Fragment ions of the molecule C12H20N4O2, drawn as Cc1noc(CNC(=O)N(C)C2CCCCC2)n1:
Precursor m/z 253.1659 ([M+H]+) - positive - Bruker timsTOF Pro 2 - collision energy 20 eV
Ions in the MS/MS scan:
5-30%	114.0668
above 30% of base peak	83.0858,140.1079
Ion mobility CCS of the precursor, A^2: 161.2
